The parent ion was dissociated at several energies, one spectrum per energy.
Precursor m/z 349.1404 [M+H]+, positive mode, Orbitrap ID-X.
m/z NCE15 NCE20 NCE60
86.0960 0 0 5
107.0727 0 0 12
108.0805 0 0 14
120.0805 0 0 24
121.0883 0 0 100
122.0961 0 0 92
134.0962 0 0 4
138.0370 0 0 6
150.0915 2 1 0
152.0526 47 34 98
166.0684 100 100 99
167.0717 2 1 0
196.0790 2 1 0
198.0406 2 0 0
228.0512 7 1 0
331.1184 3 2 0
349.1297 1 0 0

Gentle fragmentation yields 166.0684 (C9H12NS+) as the main ion, while stronger fragmentation makes 121.0883 (C8H11N+) the main ion.
Determine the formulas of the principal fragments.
166.0684 C9H12NS+, 152.0526 C8H10NS+, 122.0961 C8H12N+, 121.0883 C8H11N+, 120.0805 C8H10N+, 108.0805 C7H10N+, 107.0727 C7H9N+
What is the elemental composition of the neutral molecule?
C18H24N2OS2
What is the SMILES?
CN(C)c1ccc(SCOCSc2ccc(N(C)C)cc2)cc1
